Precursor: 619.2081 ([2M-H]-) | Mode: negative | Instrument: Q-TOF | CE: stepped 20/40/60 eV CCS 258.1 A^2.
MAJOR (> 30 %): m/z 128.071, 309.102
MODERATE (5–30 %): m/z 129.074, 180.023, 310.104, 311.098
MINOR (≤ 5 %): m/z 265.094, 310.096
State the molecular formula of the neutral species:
C15H19ClN2O3
Which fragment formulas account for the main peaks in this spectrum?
309.102 C15H18ClN2O3-, 180.023 C9H7ClNO-, 128.071 C6H10NO2-
Any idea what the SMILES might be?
CC1(C(=O)O)CCCN1CCC(=O)Nc1ccc(Cl)cc1
Annotated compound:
1-{2-[(4-chlorophenyl)carbamoyl]ethyl}-2-methylpyrrolidine-2-carboxylic acid
